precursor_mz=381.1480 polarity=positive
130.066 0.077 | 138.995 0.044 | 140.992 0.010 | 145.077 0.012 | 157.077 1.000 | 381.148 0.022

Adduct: [M+H]+
Calculate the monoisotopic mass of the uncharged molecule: 380.1404
Empirical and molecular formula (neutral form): C21H21ClN4O
Peak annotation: 157.077 C10H9N2+; 138.995 C7H4ClO+; 130.066 C9H8N+
Structure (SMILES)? O=C(c1ccc(Cl)cc1)N1CCN(Cc2ccc(-n3ccnc3)cc2)CC1
So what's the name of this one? 1-(4-chlorobenzoyl)-4-{[4-(1H-imidazol-1-yl)phenyl]methyl}piperazine
MS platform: Bruker timsTOF Pro 2
Collision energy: 40 eV
Collision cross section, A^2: 207.6
